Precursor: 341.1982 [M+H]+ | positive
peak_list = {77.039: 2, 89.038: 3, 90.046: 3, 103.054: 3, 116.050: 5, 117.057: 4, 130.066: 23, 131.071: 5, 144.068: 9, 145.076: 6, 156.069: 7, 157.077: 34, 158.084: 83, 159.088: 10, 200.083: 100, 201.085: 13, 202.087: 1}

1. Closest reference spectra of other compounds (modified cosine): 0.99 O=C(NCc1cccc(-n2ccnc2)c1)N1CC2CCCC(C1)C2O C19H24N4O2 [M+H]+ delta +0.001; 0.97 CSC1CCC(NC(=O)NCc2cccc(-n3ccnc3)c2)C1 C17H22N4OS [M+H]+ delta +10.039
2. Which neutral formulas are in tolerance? C9H25FN10OS (-2.4 ppm), C18H29ClN2O2 (-2.4 ppm), C19H24N4O2 (+2.9 ppm), C19H32OS2 (+4.3 ppm); 36 CHNOPSFCl formulas within 10 ppm
3. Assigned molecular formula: C19H24N4O2
4. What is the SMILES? C1CCCC12CN(C(=O)NCc1cccc(-n3ccnc3)c1)CCO2
5. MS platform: Bruker timsTOF Pro 2
6. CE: 60 eV
7. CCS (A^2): 191.0
